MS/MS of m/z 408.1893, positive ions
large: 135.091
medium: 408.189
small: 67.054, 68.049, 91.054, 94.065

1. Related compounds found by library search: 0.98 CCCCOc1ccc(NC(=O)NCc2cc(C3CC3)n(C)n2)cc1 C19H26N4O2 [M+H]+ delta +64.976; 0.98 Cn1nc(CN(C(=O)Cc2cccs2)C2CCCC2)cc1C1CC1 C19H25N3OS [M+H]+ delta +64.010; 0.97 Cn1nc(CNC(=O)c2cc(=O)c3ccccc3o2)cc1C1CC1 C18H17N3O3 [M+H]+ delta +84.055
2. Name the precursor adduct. [M+H]+
3. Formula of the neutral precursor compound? C21H24F3N3O2
4. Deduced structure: C1(N(Cc2cc(C3CC3)n(C)n2)C(=O)c2ccc(OC(F)(F)F)cc2)CCCC1
5. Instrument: Orbitrap ID-X
6. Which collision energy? merged NCE 15/20/60
